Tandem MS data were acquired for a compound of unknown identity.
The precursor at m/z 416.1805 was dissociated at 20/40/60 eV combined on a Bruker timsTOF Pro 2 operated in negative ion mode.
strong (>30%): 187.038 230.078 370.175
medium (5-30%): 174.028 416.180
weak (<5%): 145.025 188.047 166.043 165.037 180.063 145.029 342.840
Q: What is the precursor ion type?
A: [M+HCOO]-
Q: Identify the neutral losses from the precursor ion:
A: CH2O2 (formic acid from the adduct) to 370.175
Q: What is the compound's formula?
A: C18H24F3N3O2
Q: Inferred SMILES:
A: c1(C(F)(F)F)ccc(C2CN(C(=O)NCC3CCCNC3)CCO2)cc1
